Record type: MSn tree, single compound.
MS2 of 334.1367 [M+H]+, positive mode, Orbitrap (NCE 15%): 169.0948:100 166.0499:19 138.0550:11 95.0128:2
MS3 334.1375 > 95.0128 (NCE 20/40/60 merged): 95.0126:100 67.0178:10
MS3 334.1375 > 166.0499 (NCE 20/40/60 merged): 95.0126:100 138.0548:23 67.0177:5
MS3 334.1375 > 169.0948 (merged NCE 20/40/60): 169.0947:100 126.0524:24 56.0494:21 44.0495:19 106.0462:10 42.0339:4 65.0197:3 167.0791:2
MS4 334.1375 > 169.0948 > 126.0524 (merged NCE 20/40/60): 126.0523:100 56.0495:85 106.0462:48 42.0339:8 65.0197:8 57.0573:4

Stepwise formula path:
C14H19F3N3O3+ -(C9H16F3N3O)-> C5H3O2+
C14H19F3N3O3+ -(C6H11F3N2)-> C8H8NO3+
C14H19F3N3O3+ -(C8H7NO3)-> C6H12F3N2+ -(C2H5N)-> C4H7F3N+
Best-fit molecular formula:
C14H18F3N3O3
SMILES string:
CC(NC(=O)c1ccoc1)C(=O)N1CCN(CC(F)(F)F)CC1
